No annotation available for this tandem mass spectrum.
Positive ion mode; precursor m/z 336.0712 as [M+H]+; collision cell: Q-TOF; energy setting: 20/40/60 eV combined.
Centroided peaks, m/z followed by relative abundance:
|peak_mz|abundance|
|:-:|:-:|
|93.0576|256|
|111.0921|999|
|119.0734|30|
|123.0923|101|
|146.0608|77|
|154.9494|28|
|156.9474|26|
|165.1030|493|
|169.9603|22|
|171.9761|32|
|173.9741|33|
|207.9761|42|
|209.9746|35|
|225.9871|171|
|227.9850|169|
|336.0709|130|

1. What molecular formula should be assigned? C15H18BrN3O
2. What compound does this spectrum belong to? N-(4-bromophenyl)-3-(3,4,5-trimethyl-1H-pyrazol-1-yl)propanamide
3. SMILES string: Cc1nn(CCC(=O)Nc2ccc(Br)cc2)c(C)c1C
